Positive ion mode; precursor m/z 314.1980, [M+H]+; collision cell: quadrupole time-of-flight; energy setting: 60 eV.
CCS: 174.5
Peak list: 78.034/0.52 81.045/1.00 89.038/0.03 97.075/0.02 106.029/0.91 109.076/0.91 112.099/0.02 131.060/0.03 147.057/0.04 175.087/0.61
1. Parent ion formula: C17H24N5O+
2. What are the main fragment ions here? 175.087 C10H11N2O+; 109.076 C6H9N2+; 106.029 C6H4NO+; 81.045 C4H5N2+; 78.034 C5H4N+
3. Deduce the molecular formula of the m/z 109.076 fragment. C6H9N2+
4. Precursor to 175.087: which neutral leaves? C7H13N3
5. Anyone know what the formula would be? C17H23N5O
6. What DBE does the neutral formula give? 9
7. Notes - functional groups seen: amide; tertiary amine; pyridine; imidazole
8. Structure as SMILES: CCn1ccnc1CN1CCCN(C(=O)c2ccncc2)CC1
9. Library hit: 1-[(1-ethyl-1H-imidazol-2-yl)methyl]-4-(pyridine-4-carbonyl)-1,4-diazepane
